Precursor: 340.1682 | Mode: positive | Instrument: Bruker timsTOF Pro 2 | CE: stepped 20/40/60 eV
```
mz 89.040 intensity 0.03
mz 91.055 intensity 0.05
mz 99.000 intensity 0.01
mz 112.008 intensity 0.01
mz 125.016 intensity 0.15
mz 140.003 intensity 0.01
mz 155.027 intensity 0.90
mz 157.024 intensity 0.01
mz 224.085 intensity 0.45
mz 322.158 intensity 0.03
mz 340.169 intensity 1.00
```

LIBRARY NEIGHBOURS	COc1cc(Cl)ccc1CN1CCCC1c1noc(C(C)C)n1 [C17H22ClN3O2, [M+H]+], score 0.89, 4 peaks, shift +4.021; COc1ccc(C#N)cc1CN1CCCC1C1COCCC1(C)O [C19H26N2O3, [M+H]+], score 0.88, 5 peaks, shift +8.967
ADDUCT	[M+H]+
FORMULA	C18H26ClNO3
FRAGMENTS	224.085 C12H15ClNO+; 155.027 C8H8ClO+; 125.016 C7H6Cl+
SMILES	COc1ccc(Cl)c(CN2CCCC2C2COCCC2(C)O)c1
